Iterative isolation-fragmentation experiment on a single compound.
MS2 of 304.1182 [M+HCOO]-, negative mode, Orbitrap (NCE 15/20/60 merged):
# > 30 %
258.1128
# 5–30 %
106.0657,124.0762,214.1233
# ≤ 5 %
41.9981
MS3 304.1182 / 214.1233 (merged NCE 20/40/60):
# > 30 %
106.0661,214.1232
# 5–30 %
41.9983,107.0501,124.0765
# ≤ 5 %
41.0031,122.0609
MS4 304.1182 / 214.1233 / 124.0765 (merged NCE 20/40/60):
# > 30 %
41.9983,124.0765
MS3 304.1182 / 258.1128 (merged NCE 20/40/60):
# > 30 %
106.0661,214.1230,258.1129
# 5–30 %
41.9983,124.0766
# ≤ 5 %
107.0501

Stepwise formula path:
C16H18NO5-, minus C2H2O4 gives C14H16NO-, minus C7H6 gives C7H10NO-
C16H18NO5-, minus CH2O2 gives C15H16NO3-
1. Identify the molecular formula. C15H17NO3
2. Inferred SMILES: Cc1ccc(NC(=O)C2C3CCCC32)cc1C(=O)O
